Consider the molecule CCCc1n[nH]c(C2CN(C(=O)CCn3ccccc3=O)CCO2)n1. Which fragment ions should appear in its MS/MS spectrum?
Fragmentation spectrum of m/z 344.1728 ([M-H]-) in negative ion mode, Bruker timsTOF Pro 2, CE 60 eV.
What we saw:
94.0293 100 C5H4NO-
95.0481 8
123.0800 6
124.0875 17 C6H10N3-
136.0878 7 C7H10N3-
149.0829 5 C7H9N4-
150.0671 3 C7H8N3O-
150.0904 7
165.1146 13 C8H13N4-
177.1148 4 C9H13N4-
195.1251 4 C9H15N4O-
